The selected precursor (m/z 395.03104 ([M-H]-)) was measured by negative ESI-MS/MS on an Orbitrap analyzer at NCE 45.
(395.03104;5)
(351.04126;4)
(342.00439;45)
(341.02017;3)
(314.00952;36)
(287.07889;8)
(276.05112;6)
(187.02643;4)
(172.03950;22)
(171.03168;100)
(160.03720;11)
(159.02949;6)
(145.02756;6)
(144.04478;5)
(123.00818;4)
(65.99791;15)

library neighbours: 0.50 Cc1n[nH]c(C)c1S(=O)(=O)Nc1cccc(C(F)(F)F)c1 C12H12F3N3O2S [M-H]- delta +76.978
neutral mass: 396.0392
formula: C17H11F3N2O4S
fragments: 342.00439 C17H6F2NO3S-; 172.03950 C10H6NO2-; 171.03168 C10H5NO2-; 160.03720 C7H5F3N-; 65.99791 C3NO-
groups: aniline nitrogen, sulfonamide, benzene ring, trifluoromethyl
smiles: O=S(=O)(Nc1cccc(C(F)(F)F)c1)c1ccc2c(c1)-c1oncc1CO2
name: N-[3-(trifluoromethyl)phenyl]-4H-chromeno[3,4-d][1,2]oxazole-8-sulfonamide
